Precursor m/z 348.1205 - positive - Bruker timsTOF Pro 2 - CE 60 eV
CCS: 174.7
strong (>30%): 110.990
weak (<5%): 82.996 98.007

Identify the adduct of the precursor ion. [M+H]+. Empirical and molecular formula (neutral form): C17H21N3OS2. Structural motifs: amide, tertiary amine, piperidine, thiophene, thiazole. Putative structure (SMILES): CN(Cc1nccs1)C1CC12CCN(C(=O)c1cccs1)CC2. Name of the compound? N-methyl-N-[(1,3-thiazol-2-yl)methyl]-6-(thiophene-2-carbonyl)-6-azaspiro[2.5]octan-1-amine.
